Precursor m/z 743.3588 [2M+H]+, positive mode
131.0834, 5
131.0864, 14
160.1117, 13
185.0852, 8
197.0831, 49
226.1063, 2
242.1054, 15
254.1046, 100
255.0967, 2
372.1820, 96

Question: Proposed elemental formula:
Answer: C22H21N5O
Question: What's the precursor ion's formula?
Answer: C44H43N10O2+
Question: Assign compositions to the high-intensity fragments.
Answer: 372.1820 C22H22N5O+; 254.1046 C13H12N5O+; 242.1054 C12H12N5O+; 197.0831 C11H9N4+; 131.0864 C10H11+
Question: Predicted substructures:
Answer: amide; tertiary amine; nitrile; benzene ring; pyrazole
Question: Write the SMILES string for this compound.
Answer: N#Cc1cnn(-c2ccccc2)c1NC(=O)CN1CCC1Cc1ccccc1
Question: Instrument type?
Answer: Bruker timsTOF Pro 2
Question: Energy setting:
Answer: 40 eV
Question: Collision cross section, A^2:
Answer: 267.6
